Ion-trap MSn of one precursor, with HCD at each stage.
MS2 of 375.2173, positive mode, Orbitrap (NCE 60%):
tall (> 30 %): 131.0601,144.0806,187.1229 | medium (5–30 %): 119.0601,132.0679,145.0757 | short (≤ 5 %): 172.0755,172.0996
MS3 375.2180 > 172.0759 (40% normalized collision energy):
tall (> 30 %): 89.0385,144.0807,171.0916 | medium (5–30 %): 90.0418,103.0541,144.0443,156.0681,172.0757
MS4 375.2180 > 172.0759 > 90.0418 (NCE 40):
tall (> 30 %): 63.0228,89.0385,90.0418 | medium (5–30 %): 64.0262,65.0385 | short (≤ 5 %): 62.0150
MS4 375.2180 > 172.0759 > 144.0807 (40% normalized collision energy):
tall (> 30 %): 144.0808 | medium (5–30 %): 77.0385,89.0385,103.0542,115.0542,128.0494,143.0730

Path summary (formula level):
C23H27N4O+ -(C12H17N3)-> C11H10NO+ -(CO)-> C10H10N+
1. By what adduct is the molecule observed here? [M+H]+
2. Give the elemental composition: C23H26N4O
3. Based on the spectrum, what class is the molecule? Organoheterocyclic compounds / Indoles and derivatives
4. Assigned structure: c12ccccc1n(C)cc2CC(=O)NC(CC(C)C)c1nc2ccccc2[nH]1
